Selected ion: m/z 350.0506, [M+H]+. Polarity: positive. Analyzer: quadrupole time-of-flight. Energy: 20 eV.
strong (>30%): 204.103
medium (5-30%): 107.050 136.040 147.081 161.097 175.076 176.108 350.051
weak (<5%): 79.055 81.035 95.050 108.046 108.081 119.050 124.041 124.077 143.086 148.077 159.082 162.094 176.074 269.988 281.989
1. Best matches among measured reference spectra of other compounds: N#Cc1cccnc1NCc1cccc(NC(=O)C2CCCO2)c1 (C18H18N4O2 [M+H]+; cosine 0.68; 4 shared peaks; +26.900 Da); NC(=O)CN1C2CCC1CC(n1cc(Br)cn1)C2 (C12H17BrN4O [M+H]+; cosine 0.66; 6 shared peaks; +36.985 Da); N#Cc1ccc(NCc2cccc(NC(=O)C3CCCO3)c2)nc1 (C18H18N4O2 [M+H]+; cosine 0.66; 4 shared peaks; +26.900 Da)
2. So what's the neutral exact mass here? 349.0426
3. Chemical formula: C15H16BrN3O2
4. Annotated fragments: 204.103 C12H14NO2+; 176.108 C11H14NO+; 175.076 C11H11O2+; 162.094 C10H12NO+; 136.040 C7H6NO2+; 124.041 C6H6NO2+; 107.050 C7H7O+; 81.035 C5H5O+
5. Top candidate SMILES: O=C(c1ccc(Cn2cc(Br)cn2)o1)N1CCC12CCC2
